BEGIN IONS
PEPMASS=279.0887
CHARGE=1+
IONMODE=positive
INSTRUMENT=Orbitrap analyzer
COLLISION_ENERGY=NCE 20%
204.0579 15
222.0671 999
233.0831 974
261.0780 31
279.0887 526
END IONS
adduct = [M+H]+
neutral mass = 278.0815
formula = C12H11FN4O3
name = 2-{[1-(4-fluorophenyl)-5-methyl-1H-1,2,4-triazol-3-yl]formamido}acetic acid
smiles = Cc1nc(C(=O)NCC(=O)O)nn1-c1ccc(F)cc1
